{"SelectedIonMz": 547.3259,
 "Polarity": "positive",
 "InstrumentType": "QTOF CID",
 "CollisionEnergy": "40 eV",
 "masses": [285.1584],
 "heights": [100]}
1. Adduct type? [2M+Na]+
2. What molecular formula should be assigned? C15H22N2O2
3. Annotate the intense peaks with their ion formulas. 285.1584 C15H22N2NaO2+
4. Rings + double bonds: 6
